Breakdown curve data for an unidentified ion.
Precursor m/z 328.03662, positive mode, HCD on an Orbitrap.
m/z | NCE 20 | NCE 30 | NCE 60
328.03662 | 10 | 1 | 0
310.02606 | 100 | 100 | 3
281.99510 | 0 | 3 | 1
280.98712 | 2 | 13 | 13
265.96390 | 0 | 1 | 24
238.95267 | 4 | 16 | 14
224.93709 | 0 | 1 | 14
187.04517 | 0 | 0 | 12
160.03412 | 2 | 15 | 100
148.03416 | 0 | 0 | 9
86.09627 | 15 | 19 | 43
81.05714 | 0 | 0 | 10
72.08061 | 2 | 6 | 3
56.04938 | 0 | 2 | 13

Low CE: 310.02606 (C14H17BrNS+) most intense. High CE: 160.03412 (C10H8S+) most intense.
Q: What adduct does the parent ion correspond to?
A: [M+H]+
Q: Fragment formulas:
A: 310.02606 C14H17BrNS+, 280.98712 C12H12BrNS+, 265.96390 C11H9BrNS+, 238.95267 C10H8BrS+, 224.93709 C9H6BrS+, 160.03412 C10H8S+, 86.09627 C5H12N+, 56.04938 C3H6N+
Q: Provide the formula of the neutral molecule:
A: C14H18BrNOS
Q: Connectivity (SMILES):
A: CCN(CC)CC(O)c1cc2cc(Br)ccc2s1
